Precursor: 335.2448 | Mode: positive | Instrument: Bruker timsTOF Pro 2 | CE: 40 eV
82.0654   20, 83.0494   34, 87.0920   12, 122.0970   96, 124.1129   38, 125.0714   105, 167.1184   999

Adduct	[M+H]+
Formula	C18H30N4O2
Groups	amide; tertiary amine; urea; piperazine; pyrrolidine
Smiles	CC1CC1C(=O)N1CCN(C(=O)NCC2CCN(C3CC3)C2)CC1
